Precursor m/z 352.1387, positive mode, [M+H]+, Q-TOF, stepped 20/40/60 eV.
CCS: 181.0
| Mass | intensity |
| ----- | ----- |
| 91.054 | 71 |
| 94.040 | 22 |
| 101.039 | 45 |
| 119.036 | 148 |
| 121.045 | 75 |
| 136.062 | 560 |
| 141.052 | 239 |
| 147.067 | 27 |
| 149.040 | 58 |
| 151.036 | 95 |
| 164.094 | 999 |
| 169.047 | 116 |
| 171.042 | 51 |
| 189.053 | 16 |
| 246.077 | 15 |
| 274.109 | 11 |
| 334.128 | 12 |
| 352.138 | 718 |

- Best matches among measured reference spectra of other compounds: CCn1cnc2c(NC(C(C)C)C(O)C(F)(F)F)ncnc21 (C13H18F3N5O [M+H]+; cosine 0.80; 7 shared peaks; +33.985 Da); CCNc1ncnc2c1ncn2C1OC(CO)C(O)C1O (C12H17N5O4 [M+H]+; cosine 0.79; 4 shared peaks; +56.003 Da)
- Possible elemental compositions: C16H16F3N5O (+2.1 ppm), C18H22FNO3S (+2.8 ppm), C15H26FNO3S2 (-6.8 ppm), C13H26ClF3NO2P (-7.8 ppm), C15H24Cl2FN3O (+9.6 ppm); 64 CHNOPSFCl formulas within 10 ppm
- From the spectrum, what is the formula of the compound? C16H16F3N5O
- Label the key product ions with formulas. 169.047 C9H7F2O+; 141.052 C8H7F2+; 119.036 C5H3N4+
- Elucidated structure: CCn1cnc2c(NC(CO)c3cccc(C(F)(F)F)c3)ncnc21
- Identify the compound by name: 2-[(9-ethyl-9H-purin-6-yl)amino]-2-[3-(trifluoromethyl)phenyl]ethan-1-ol
